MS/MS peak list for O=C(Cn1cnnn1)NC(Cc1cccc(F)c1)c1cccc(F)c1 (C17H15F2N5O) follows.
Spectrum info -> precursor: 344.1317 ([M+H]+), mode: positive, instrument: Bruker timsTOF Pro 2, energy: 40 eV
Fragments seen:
strong (>30%): 121.045 177.071 196.069 197.076 202.060 217.083
medium (5-30%): 100.051 101.039 176.062 201.052 215.067
weak (<5%): 72.056
CCS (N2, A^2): 184.0
